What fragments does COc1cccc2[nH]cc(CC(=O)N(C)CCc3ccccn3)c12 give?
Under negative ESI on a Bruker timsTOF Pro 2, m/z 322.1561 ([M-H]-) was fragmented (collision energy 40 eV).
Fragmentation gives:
	92.0497 4 = C6H6N-
	115.0418 9 = C8H5N-
	143.0383 4 = C9H5NO-
	144.0456 100 = C9H6NO-
	145.0536 51 = C9H7NO-
	171.0311 54 = C10H5NO2-
	202.0745 10 = C11H10N2O2-
	202.0777 4
	292.1113 2 = C17H14N3O2-
Collision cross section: 172.8
